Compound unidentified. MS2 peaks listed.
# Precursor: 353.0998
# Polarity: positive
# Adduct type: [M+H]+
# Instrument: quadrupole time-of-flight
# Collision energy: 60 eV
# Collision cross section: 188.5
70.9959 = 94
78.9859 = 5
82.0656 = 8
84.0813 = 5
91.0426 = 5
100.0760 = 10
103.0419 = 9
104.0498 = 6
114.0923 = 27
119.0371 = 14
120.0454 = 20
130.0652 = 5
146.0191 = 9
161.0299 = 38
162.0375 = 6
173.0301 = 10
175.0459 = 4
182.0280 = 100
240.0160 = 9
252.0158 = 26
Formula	C16H20N2O3S2
Smiles	CS(=O)(=O)c1ccc(-c2nc(CN3CCCC3CO)cs2)cc1
